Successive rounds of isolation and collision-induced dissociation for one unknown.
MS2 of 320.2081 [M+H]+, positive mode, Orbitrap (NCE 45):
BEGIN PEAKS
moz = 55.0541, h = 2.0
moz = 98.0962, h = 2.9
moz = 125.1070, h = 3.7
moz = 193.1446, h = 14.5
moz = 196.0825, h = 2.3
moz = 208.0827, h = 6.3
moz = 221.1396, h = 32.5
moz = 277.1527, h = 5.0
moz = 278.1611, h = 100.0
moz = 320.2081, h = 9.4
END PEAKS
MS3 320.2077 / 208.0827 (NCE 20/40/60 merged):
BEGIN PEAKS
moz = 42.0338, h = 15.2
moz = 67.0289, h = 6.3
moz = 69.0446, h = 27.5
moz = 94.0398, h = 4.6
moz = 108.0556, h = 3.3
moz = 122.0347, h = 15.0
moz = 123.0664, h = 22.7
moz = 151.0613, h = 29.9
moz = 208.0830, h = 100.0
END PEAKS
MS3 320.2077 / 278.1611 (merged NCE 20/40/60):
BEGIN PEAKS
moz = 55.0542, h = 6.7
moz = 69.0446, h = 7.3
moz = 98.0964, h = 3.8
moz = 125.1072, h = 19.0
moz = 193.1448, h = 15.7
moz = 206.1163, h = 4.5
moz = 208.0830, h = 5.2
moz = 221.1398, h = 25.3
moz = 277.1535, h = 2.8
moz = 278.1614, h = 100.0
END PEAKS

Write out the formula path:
C16H26N5O2+, minus C8H16 gives C8H10N5O2+
C16H26N5O2+, minus C3H6 gives C13H20N5O2+
Deduce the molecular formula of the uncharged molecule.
C16H25N5O2
Q: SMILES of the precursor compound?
C(C)Cn1c(N2CCCCCC2)nc2c1c(=O)n(C)c(=O)n2C
Name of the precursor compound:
8-(1-azepanyl)-1,3-dimethyl-7-propyl-3,7-dihydro-1H-purine-2,6-dione
